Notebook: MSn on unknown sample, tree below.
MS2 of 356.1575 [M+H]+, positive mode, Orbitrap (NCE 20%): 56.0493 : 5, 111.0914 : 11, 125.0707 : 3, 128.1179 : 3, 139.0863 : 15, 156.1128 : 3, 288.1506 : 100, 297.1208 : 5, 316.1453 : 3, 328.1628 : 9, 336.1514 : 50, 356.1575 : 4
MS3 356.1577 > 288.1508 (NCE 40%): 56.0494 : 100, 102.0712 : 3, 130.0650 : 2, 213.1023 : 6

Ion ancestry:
C17H21F3N3O2+ -(CH2F2O)-> C16H19FN3O+
FORMULA: C17H20F3N3O2
SMILES: O=C1CN(C2CN(C(=O)CCc3ccc(C(F)(F)F)cc3)C2)CCN1
NAME: 4-(1-{3-[4-(trifluoromethyl)phenyl]propanoyl}azetidin-3-yl)piperazin-2-one
